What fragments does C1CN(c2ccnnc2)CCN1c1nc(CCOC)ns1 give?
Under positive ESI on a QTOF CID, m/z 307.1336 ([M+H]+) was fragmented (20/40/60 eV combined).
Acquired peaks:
strong (>30%): 307.135
medium (5-30%): 94.053 95.060 122.072 127.033 190.109 212.086
weak (<5%): 100.022
Collision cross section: 160.3
